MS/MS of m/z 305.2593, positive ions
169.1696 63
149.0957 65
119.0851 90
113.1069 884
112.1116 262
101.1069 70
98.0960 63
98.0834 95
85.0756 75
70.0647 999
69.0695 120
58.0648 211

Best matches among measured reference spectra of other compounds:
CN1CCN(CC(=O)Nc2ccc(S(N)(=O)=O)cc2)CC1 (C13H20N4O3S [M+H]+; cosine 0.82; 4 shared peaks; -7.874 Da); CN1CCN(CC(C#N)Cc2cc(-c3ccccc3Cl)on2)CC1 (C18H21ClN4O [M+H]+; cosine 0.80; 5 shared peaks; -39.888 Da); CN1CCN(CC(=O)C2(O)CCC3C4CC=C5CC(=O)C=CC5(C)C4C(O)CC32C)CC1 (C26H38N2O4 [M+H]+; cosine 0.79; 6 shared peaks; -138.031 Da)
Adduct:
[M+H]+
Give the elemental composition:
C19H32N2O
Which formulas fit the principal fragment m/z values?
113.1069 C6H13N2+, 112.1116 C7H14N+, 70.0647 C4H8N+, 69.0695 C5H9+, 58.0648 C3H8N+
Structural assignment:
Cc1ccc(C)c(OCCCCCN2CCN(C)CC2)c1C
MS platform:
Orbitrap ID-X
CE:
60% (normalized)
